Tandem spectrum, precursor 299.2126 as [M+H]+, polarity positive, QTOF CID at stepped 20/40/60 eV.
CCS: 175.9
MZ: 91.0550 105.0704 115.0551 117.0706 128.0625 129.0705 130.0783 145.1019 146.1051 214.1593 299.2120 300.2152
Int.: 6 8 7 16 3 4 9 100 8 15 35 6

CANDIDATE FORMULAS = C16H27FN2O2 (-1.1 ppm), C11H28ClFN6 (+1.8 ppm), C19H26N2O (+2.7 ppm), C13H28F2N2O3 (-4.9 ppm), C12H23FN8 (+7.9 ppm); 11 CHNOPSFCl formulas within 10 ppm
FORMULA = C19H26N2O
RDBE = 8
SMILES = O=C(NC1CC1)C1CCCN1Cc1ccc2c(c1)CCCC2
